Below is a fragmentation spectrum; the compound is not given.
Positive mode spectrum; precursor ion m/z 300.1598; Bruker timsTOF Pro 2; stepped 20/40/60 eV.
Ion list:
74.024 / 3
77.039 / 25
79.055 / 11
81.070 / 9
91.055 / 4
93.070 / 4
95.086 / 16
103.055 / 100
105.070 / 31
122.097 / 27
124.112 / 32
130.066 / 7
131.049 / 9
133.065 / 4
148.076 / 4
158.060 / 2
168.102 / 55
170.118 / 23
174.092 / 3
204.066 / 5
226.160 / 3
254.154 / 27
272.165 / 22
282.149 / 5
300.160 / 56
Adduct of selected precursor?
[M+H]+
Best-fit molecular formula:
C18H21NO3
Putative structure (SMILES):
O=C(O)C1CC2CCCCC2N1C(=O)C1Cc2ccccc21
